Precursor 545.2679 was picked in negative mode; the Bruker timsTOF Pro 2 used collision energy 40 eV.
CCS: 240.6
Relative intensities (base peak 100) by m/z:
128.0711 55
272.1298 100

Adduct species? [2M-H]-. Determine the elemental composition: C16H19NO3. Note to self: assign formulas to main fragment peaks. 272.1298 C16H18NO3-; 128.0711 C6H10NO2-. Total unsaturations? 8. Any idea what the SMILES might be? O=C(NC1(C(=O)O)CCCC1)C1CCc2ccccc21.
